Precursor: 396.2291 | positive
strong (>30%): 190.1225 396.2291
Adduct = [M+H]+
Candidate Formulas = C23H29N3O3 (+2.4 ppm), C15H30F5N3O3 (+2.8 ppm), C11H29F4N9S (+3.9 ppm), C23H29F4N (-4.5 ppm); 29 CHNOPSFCl formulas within 5 ppm
Formula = C23H29N3O3
Fragments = 190.1225 C12H16NO+
Groups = amide, alcohol, tertiary amine, benzene ring, piperidine
Smiles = CC(NC(=O)C(c1ccccc1)N1CCC(O)CC1)C(=O)NCc1ccccc1
Instrument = Orbitrap ID-X
Collision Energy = 20% (normalized)
